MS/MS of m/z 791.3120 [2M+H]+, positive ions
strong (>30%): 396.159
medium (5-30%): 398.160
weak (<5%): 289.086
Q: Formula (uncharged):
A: C21H22ClN5O
Q: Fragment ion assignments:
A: 396.159 C21H23ClN5O+
Q: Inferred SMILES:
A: c1(NC(=O)Cc2cnccc2C)ccc(Cl)c(-c2nnc3n2CCCCC3)c1
Q: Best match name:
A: N-(4-chloro-3-{5H,6H,7H,8H,9H-[1,2,4]triazolo[4,3-a]azepin-3-yl}phenyl)-2-(4-methylpyridin-3-yl)acetamide
Q: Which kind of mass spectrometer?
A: Bruker timsTOF Pro 2
Q: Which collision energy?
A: 20/40/60 eV combined
Q: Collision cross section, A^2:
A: 272.4
